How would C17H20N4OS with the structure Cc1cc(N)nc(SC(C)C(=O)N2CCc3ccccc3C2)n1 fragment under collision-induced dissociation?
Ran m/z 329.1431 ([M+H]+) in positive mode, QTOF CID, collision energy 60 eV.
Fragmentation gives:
strong (>30%): 109.0763 168.0598 108.0560
medium (5-30%): 83.0605 86.0060 132.0812 130.0658 125.0172 82.0651 67.0291 142.0440 92.0498
